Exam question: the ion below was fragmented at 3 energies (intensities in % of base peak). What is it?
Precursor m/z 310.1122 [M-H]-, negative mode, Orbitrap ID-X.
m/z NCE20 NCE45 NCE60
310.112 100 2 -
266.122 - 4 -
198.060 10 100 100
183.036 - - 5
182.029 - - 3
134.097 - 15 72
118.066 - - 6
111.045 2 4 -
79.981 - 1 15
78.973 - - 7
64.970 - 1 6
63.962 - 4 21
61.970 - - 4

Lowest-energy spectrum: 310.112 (C15H20NO4S-) on top. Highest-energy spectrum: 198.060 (C9H12NO2S-) on top.
{"fragments": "198.060 C9H12NO2S-; 79.981 H2NO2S-; 63.962 O2S-", "formula": "C15H21NO4S", "smiles": "CC(C)c1ccc(S(=O)(=O)NC2CCC(C(=O)O)C2)cc1"}
